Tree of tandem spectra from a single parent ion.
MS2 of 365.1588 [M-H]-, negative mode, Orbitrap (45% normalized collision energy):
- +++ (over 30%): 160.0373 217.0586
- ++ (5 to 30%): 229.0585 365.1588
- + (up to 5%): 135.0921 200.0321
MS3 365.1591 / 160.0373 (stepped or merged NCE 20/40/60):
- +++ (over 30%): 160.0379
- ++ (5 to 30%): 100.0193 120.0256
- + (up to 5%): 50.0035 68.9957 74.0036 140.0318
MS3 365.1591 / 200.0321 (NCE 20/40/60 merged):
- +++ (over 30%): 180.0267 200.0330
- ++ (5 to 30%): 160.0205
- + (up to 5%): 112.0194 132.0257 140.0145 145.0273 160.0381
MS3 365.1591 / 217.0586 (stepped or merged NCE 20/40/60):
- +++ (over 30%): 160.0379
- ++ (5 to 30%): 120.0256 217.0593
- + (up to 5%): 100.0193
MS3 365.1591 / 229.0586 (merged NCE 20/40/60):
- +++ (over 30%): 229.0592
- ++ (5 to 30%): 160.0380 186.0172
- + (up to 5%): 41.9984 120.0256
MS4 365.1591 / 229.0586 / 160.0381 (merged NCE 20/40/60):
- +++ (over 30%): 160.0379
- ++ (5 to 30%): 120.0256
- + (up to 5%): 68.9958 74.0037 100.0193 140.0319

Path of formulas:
C18H20F3N4O-, minus C11H15N3O gives C7H5F3N-
1. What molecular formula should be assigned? C18H21F3N4O
2. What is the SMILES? Cn1nccc1C1CCCN(CC(=O)Nc2cccc(C(F)(F)F)c2)C1
